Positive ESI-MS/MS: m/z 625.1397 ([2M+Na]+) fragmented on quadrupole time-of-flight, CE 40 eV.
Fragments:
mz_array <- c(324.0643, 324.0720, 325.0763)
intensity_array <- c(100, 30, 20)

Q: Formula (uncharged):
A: C13H13F2NO5
